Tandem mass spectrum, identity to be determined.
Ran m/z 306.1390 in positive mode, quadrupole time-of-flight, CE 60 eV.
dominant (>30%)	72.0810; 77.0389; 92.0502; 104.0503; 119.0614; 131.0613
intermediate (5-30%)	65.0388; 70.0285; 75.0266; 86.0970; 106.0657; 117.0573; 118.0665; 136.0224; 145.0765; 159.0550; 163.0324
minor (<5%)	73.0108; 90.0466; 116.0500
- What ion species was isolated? [M+H]+
- Which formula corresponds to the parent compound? C14H19N5OS
- double_bond_equivalents: 8
- Identify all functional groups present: amide, thioether, benzene ring
- Output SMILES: CCCNC(=O)C(C)SCc1nnnn1-c1ccccc1
